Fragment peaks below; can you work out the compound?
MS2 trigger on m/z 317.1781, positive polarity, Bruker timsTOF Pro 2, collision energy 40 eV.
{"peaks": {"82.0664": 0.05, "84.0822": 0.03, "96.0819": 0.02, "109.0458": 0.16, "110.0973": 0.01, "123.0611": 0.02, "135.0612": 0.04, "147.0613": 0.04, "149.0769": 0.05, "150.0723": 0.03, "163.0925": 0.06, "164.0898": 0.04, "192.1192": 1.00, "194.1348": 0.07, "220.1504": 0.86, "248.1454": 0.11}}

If [M+H]+ is correct, the neutral compound is 317.1781 - 1.0073 = 316.1708 Da.
Taking C17H21FN4O from the 24 candidates at 10 ppm (+2.8 ppm error, RDBE 9).
Diagnostic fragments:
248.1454 C15H19FNO+, loss of C2H3N3
220.1504 C14H19FN+, loss of C3H3N3O
194.1348 C12H17FN+, loss of C5H5N3O
192.1192 C12H15FN+, loss of C5H7N3O
164.0898 C10H11FN+, loss of C7H11N3O
163.0925 C11H12F+, loss of C6H10N4O
149.0769 C10H10F+, loss of C7H12N4O
109.0458 C7H6F+, loss of C10H16N4O; fluorobenzyl
82.0664 C5H8N+, loss of C12H14FN3O
Substructure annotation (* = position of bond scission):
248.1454 *C(C)C(=O)N1CCC(Cc2ccc(F)cc2)CC1
194.1348 *N1CCC(Cc2ccc(F)cc2)CC1
192.1192 *N1CCC(Cc2ccc(F)cc2)CC1
109.0458 *Cc1ccc(F)cc1
Record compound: 1-{4-[(4-fluorophenyl)methyl]piperidin-1-yl}-2-(1H-1,2,4-triazol-1-yl)propan-1-one [C17H21FN4O] CC(C(=O)N1CCC(Cc2ccc(F)cc2)CC1)n1cncn1
